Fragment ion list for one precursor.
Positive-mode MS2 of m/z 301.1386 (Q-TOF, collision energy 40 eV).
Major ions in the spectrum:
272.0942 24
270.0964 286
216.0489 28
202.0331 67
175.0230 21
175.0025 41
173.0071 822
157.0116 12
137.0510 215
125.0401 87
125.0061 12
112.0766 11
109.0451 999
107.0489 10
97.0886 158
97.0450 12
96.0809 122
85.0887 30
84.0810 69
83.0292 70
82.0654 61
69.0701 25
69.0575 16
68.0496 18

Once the [M+H]+ adduct is accounted for, M = 301.1386 - 1.0073 = 300.1313 Da.
Only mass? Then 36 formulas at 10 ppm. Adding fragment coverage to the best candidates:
C12H15F3N6 +1.0 ppm, 95%
C14H21FN2O2S +1.8 ppm, 98%
C17H20N2OS +5.6 ppm, 91%
C9H24N4O3S2 +7.8 ppm, 90%
Taking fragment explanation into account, C14H21FN2O2S ranks highest (+1.8 ppm; RDBE 5).
My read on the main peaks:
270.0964 C13H17FNO2S+, loss of methylamine (CH5N)
202.0331 C8H9FNO2S+, loss of C6H13N
173.0071 C7H6FO2S+, loss of C7H16N2
109.0451 C7H6F+, loss of C7H16N2O2S; fluorobenzyl
97.0886 C6H11N+, loss of C8H11FNO2S
96.0809 C6H10N+, loss of C8H12FNO2S
84.0810 C5H10N+, loss of C9H12FNO2S; tetrahydropyridinium (piperidine type)
Solution: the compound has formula C14H21FN2O2S and SMILES CNCC1CCN(S(=O)(=O)c2cc(C)ccc2F)CC1.
